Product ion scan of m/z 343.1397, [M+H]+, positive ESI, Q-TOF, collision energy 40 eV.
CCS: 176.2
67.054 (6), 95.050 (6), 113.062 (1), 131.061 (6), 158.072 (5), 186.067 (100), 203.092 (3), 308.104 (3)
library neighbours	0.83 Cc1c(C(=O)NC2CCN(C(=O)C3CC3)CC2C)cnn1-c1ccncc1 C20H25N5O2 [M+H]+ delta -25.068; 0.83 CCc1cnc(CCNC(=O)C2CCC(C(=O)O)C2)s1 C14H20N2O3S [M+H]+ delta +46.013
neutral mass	342.1328
candidate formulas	C17H18N4O4 (-1.1 ppm), C15H23N2O5P (-5.9 ppm), C12H21ClF6N2 (+7.8 ppm), C13H24ClFN2O5 (-9.8 ppm); 66 CHNOPSFCl formulas within 10 ppm
formula	C17H18N4O4
fragments	186.067 C10H8N3O+; 158.072 C9H8N3+; 95.050 C6H7O+; 67.054 C5H7+
smiles	NC(=O)c1ccn(-c2ccccc2NC(=O)C2CCC(C(=O)O)C2)n1
